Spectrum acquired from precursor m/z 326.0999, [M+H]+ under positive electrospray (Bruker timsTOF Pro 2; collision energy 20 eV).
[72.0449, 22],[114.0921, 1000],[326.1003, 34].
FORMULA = C14H19N3O2S2
SMILES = CCn1c(SCCCC(=O)N(C)C)nc2ccsc2c1=O
